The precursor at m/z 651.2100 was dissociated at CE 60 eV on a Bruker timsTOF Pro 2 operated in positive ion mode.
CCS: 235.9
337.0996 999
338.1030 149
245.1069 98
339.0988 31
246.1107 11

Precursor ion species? [2M+Na]+. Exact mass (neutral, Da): 314.1100. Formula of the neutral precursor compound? C14H19FN2O3S. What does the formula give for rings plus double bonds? 6.
